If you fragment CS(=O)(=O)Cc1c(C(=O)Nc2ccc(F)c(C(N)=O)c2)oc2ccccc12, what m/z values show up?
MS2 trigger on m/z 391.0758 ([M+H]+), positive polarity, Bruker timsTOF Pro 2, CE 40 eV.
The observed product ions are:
mzs = np.array([147.0447, 150.0356, 175.0387, 193.0413, 238.0671, 250.0675, 266.0617, 268.0767, 274.0504, 283.0879, 294.0572, 311.0833])
intensities = np.array([0.115, 0.080, 0.222, 0.201, 0.124, 0.069, 0.604, 0.115, 0.228, 0.074, 1.000, 0.095])
assignment = ["", "C8H5FNO+", "", "", "C15H9FNO+", "", "C16H9FNO2+", "C16H11FNO2+", "C17H8NO3+", "C16H12FN2O2+", "C17H9FNO3+", "C17H12FN2O3+"]
Ion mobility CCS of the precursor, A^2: 190.5
